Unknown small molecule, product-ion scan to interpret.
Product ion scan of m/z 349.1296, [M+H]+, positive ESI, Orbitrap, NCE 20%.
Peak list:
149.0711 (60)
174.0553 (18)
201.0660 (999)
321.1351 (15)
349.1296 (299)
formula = C19H16N4O3
smiles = Cn1cc(Oc2ccccc2C(=O)Nc2ccc3c(c2)CC(=O)N3)cn1
